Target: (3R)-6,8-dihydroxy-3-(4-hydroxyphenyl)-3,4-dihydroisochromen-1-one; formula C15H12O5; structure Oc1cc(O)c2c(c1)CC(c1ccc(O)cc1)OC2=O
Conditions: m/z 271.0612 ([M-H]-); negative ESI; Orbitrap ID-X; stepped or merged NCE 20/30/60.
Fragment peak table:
271.0597 872 C15H11O5-
253.0493 999 C15H9O4-
227.0704 598 C14H11O3-
225.0550 57 C14H9O3-
211.0396 44 C13H7O3-
209.0602 74 C14H9O2-
208.0525 60 C14H8O2-
197.0605 45 C13H9O2-
185.0604 71
183.0812 26 C13H11O-
183.0450 63
181.0658 71 C13H9O-
180.0580 95 C13H8O-
169.0659 44
167.0502 121
157.0659 29
143.0503 210
117.0347 33 C8H5O-
93.0345 35 C6H5O-
41.0032 81 C2HO-
